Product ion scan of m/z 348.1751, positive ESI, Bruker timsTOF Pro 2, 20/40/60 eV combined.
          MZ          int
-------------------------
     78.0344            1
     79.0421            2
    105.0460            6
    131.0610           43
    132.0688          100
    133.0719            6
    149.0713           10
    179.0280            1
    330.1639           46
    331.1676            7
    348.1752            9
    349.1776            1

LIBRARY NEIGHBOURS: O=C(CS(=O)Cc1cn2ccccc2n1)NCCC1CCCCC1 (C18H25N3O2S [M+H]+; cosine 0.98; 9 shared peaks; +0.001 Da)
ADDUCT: [M+H]+
CANDIDATE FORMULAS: C14H28ClF2NO4 (+1.0 ppm), C15H23F6NO (-1.6 ppm), C17H30ClNO2S (-2.2 ppm), C18H25N3O2S (+3.1 ppm), C15H21N7O3 (-8.0 ppm); 48 CHNOPSFCl formulas within 10 ppm
FORMULA: C18H25N3O2S
RDBE: 8
SMILES: CC1CCCC(NC(=O)CS(=O)Cc2cn3ccccc3n2)C1C
